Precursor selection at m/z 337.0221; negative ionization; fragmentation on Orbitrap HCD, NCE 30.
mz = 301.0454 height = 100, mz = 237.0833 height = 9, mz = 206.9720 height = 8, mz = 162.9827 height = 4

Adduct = [M+Cl]-
Neutral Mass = 302.0525
Formula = C15H11FN2O2S
Neutral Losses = ClH (hydrogen chloride) to 301.0454
Groups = aniline nitrogen; sulfonamide; benzene ring; pyridine; aryl fluoride
Smiles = O=S(=O)(Nc1cccc(F)c1)c1ccc2ncccc2c1
Name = N-(3-fluorophenyl)quinoline-6-sulfonamide
